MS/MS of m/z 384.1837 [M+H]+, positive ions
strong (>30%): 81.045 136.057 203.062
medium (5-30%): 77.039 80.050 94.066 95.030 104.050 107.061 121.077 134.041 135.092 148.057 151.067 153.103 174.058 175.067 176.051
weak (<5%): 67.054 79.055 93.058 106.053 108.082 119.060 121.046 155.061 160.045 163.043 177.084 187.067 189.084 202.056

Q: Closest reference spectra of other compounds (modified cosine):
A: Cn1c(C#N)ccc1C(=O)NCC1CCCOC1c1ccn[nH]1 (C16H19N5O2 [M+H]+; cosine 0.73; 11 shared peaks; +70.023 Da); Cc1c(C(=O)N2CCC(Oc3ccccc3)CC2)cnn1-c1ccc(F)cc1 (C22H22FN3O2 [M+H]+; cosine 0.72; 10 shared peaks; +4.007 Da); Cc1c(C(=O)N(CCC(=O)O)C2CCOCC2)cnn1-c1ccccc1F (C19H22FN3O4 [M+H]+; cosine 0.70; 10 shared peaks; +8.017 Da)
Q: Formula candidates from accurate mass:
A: C13H27F5N3O2P (+0.8 ppm), C20H22FN5O2 (+1.7 ppm), C20H30FNOS2 (+3.0 ppm), C15H23ClFN9 (+4.0 ppm), C14H24F3N5O4 (-4.2 ppm); 64 CHNOPSFCl formulas within 10 ppm
Q: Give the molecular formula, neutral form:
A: C20H22FN5O2
Q: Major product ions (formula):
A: 203.062 C11H8FN2O+; 175.067 C10H8FN2+; 160.045 C9H5FN2+; 119.060 C7H7N2+; 107.061 C6H7N2+; 95.030 C6H4F+; 81.045 C4H5N2+; 77.039 C6H5+
Q: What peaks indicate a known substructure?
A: 77.039 = phenyl
Q: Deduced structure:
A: n1(-c2ccc(F)cc2)ncc(C(=O)NCC2CCCOC2c2cn[nH]c2)c1C
Q: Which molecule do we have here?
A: rac-1-(4-fluorophenyl)-5-methyl-N-{[(2R,3S)-2-(1H-pyrazol-4-yl)oxan-3-yl]methyl}-1H-pyrazole-4-carboxamide
Q: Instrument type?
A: Bruker timsTOF Pro 2
Q: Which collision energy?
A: 60 eV
Q: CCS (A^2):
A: 197.7
